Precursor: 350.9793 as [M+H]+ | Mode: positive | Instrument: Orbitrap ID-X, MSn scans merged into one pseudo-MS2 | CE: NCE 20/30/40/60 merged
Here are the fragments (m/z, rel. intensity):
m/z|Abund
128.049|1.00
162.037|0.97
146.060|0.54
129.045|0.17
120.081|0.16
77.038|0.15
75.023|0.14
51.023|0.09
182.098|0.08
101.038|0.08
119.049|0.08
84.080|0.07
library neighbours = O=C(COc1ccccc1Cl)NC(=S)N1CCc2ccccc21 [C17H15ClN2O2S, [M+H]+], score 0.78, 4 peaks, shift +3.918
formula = C14H11BrN2O2S
precursor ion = C14H12BrN2O2S+
fragments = 162.037 C9H8NS+, 120.081 C8H10N+, 101.038 C8H5+, 77.038 C6H5+, 75.023 C6H3+, 51.023 C4H3+
smiles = O=C(NC(=S)N1CCc2ccccc21)c1ccc(Br)o1
